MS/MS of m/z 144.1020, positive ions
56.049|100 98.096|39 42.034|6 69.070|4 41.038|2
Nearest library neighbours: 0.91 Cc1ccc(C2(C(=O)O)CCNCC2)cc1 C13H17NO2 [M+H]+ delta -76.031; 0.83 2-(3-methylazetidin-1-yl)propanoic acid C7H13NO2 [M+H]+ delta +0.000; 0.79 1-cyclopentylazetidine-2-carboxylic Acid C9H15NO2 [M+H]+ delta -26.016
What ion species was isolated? [M+H]+
Empirical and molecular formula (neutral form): C7H13NO2
Groups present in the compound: carboxylic acid; secondary amine; piperidine
Name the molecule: 4-methylpiperidine-2-carboxylic acid
SMILES: CC1CCNC(C(=O)O)C1
Instrument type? Orbitrap ID-X
Collision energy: NCE 60
